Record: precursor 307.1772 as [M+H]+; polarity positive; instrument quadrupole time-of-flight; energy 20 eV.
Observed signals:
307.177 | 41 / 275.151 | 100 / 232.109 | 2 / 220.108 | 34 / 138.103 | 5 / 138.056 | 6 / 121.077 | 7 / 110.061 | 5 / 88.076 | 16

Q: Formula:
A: C15H22N4O3
Q: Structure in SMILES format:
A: COCCN1CC(C(=O)N2CC(n3cc(C)cn3)C2)CC1=O
